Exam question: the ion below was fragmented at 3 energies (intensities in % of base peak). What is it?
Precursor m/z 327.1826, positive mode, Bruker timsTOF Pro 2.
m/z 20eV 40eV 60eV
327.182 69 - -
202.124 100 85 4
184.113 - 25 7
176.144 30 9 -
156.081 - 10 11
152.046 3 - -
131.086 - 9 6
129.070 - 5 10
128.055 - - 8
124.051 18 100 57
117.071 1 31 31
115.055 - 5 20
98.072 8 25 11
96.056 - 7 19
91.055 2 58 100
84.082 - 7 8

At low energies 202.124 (C13H16NO+) dominates the spectrum; 91.055 (C7H7+) does so at high energies.
What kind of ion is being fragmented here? [M+H]+
Formula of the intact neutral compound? C18H22N4O2
Assigned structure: Cn1ccc(NC(=O)C(=O)N2CCCCC2Cc2ccccc2)n1
